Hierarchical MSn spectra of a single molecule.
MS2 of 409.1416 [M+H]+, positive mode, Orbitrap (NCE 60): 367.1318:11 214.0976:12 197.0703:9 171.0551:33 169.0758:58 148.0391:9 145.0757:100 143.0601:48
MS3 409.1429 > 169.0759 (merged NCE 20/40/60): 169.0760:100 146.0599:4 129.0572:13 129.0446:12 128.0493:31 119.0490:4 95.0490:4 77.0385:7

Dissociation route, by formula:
C22H22ClN4O2+ -(C11H13ClN2O2)-> C11H9N2+
FORMULA	C22H21ClN4O2
SMILES	CC(=O)Nc1cccc2c(C(=O)N3CCN(c4ccccc4Cl)CC3)ccnc12
NAME	N-{4-[4-(2-CHLOROPHENYL)PIPERAZINE-1-CARBONYL]QUINOLIN-8-YL}ACETAMIDE
